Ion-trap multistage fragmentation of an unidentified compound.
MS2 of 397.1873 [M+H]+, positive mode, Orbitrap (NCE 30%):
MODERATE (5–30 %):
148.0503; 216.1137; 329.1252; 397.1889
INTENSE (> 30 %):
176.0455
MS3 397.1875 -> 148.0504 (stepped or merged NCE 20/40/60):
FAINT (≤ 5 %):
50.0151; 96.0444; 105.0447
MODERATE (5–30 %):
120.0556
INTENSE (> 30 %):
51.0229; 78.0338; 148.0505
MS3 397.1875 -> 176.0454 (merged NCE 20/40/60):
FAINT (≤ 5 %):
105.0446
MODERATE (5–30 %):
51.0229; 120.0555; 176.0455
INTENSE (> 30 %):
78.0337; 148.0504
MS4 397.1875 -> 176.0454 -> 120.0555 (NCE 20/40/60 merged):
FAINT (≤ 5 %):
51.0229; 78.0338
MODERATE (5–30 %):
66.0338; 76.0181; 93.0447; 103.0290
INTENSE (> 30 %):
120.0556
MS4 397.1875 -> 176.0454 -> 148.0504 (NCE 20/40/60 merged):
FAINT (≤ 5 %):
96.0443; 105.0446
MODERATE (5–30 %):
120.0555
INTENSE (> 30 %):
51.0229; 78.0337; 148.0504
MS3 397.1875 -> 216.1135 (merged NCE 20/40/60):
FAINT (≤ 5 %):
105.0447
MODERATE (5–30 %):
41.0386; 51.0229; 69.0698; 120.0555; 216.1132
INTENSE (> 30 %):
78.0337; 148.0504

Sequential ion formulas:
C21H25N4O4+ -(C14H19NO3)-> C7H6N3O+
C21H25N4O4+ -(C13H19NO2)-> C8H6N3O2+ -(C2O2)-> C6H6N3+
C21H25N4O4+ -(C13H19NO2)-> C8H6N3O2+ -(CO)-> C7H6N3O+
C21H25N4O4+ -(C9H11NO3)-> C12H14N3O+
Which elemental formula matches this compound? C21H24N4O4
Best-matching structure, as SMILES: COc1ccc(OC)c(NC(=O)Cn2c(=O)n(C3CCCC3)c3ncccc32)c1
Name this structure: 2-{3-CYCLOPENTYL-2-OXO-1H,2H,3H-IMIDAZO[4,5-B]PYRIDIN-1-YL}-N-(2,5-DIMETHOXYPHENYL)ACETAMIDE
